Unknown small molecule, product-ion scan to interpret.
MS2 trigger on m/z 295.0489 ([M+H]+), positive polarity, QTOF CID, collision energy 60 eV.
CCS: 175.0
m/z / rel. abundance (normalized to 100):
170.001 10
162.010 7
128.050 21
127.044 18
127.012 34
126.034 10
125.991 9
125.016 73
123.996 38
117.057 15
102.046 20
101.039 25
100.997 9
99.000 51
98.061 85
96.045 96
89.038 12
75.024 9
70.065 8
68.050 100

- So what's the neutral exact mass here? 294.0407
- Report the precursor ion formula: C13H12ClN2O4+
- Annotate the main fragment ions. 170.001 C7H5ClNO2+, 125.016 C7H6Cl+, 123.996 C6H3ClN+, 98.061 C5H8NO+, 96.045 C5H6NO+, 75.024 C6H3+, 70.065 C4H8N+, 68.050 C4H6N+
- Fragment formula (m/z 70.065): C4H8N+
- Proposed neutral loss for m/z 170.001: C6H7NO2
- Any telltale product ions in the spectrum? 125.016 = chlorobenzyl
- Identify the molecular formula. C13H11ClN2O4
- IHD? 9
- Annotated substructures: carboxylic acid, amide, benzene ring, aryl chloride
- Inferred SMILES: Cc1nc(C)c(C(=O)Nc2cc(Cl)cc(C(=O)O)c2)o1
- Identify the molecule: 3-chloro-5-(2,4-dimethyl-1,3-oxazole-5-amido)benzoic acid
